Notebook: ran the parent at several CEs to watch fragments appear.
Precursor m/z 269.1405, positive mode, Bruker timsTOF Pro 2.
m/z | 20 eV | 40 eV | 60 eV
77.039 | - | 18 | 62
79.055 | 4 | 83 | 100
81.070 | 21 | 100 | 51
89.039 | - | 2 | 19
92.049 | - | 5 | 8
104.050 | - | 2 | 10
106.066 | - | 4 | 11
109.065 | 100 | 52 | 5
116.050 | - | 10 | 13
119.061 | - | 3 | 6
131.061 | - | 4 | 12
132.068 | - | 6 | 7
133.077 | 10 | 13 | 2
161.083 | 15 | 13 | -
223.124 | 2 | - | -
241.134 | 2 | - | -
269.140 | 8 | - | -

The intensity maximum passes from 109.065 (C7H9O+) at low energy to 79.055 (C6H7+) at high energy.
Identify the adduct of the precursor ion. [M+H]+. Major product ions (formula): 161.083 C8H9N4+; 116.050 C8H6N+; 109.065 C7H9O+; 106.066 C7H8N+; 104.050 C7H6N+; 89.039 C7H5+; 81.070 C6H9+; 79.055 C6H7+. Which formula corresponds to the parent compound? C15H16N4O. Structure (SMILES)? O=C(Nc1ccccc1-n1ccnn1)C1C2CCCC21.
